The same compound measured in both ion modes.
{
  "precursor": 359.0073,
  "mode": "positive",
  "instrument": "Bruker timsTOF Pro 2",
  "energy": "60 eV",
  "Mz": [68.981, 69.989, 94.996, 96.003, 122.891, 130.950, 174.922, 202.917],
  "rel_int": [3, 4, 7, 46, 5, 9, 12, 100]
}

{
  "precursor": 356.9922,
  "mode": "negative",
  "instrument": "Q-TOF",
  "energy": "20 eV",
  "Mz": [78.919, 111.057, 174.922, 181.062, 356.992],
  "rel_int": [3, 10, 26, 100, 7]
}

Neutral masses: 358.0000 from 359.0073 as [M+H]+, 357.9995 from 356.9922 as [M-H]-.
Q: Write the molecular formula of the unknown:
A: C13H15BrN2O3S
Q: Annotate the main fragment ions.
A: from the [M+H]+ precursor, 202.917 C6H4BrOS+, 174.922 C5H4BrS+, 96.003 C5H4S+, 94.996 C5H3S+
Q: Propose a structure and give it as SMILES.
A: Cc1csc(C(=O)NC2CC(=O)N(C(C)C)C2=O)c1Br
